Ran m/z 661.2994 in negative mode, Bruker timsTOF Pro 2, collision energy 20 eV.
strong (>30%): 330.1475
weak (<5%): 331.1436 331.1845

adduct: [2M-H]-
neutral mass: 331.1532
formula: C17H21N3O4
precursor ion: C34H41N6O8-
rdbe: 9
